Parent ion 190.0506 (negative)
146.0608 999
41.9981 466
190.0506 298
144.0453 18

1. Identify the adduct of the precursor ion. [M-H]-
2. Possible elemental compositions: C8H11F2NS (-0.8 ppm), C10H9NO3 (-1.9 ppm), C5H10ClN5O (+2.6 ppm); 4 CHNOPSFCl formulas within 5 ppm
3. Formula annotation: C10H9NO3
4. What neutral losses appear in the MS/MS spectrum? CO2 (carbon dioxide) to 146.0608
5. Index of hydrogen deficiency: 7
6. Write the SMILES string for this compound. O=C(O)CC1NC(=O)c2ccccc21
7. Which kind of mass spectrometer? Orbitrap ID-X
8. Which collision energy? NCE 20%
